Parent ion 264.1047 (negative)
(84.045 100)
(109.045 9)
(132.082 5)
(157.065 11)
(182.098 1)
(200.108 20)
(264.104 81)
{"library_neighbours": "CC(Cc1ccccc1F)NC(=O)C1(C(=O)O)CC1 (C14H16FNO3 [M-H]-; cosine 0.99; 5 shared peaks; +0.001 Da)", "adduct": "[M-H-H2O]-", "neutral_mass": "283.1242", "formula": "C14H21NO3S", "fragments": "84.045 C4H6NO-", "smiles": "CN(CC1(O)CCCC1)S(=O)(=O)Cc1ccccc1", "instrument": "Bruker timsTOF Pro 2", "collision_energy": "20 eV", "ccs": "162.7"}
